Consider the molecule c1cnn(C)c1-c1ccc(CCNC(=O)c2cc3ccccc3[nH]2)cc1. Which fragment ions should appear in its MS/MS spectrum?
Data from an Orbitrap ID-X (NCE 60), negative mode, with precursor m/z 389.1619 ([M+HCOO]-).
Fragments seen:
strong (>30%): 159.055 41.998 116.050 171.092
medium (5-30%): 156.068 117.045 141.045
weak (<5%): 44.998
